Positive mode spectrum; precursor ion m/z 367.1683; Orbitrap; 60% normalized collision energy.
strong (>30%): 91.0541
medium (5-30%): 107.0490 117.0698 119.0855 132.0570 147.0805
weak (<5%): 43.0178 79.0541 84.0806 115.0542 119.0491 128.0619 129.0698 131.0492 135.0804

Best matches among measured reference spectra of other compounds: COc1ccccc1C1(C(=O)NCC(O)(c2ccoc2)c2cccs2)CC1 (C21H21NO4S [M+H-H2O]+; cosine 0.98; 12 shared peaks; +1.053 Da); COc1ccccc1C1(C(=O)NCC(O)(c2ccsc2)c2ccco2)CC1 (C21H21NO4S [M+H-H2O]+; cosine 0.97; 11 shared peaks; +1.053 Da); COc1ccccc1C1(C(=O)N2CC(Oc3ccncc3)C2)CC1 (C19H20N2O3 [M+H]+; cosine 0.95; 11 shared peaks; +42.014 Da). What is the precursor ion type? [M+H]+. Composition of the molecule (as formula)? C18H26N2O4S. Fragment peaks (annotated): 147.0805 C10H11O+, 132.0570 C9H8O+, 119.0855 C9H11+, 107.0490 C7H7O+, 91.0541 C7H7+. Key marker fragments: 84.0806 = tetrahydropyridinium (piperidine type). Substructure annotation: amide; methoxy; sulfonamide; benzene ring; piperidine. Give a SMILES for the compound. CCS(=O)(=O)N1CCC(NC(=O)C2(c3ccccc3OC)CC2)CC1.
